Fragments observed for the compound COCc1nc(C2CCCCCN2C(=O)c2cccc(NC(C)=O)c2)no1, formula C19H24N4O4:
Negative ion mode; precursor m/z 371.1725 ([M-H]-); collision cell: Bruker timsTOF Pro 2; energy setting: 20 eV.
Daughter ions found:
97.0050:6 113.0358:83 149.0697:3 149.0793:3 257.1290:48 284.1413:13 297.1350:3 371.1732:100
